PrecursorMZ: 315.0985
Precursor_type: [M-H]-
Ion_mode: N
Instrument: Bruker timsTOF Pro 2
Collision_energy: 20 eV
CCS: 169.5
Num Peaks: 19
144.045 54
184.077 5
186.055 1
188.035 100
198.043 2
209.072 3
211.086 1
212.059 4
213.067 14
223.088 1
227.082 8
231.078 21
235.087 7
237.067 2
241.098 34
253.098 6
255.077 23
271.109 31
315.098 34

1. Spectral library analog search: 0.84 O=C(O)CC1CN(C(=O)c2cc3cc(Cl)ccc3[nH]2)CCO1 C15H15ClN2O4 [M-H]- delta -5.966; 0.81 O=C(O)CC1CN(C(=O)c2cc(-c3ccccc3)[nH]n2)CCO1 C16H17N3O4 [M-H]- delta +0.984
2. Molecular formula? C16H16N2O5
3. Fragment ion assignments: 271.109 C15H15N2O3-, 255.077 C14H11N2O3-, 241.098 C14H13N2O2-, 235.087 C15H11N2O-, 231.078 C12H11N2O3-, 227.082 C13H11N2O2-, 213.067 C12H9N2O2-, 144.045 C9H6NO-
4. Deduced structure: O=C(O)CC1CN(C(=O)c2cc3ccccc3c(=O)[nH]2)CCO1
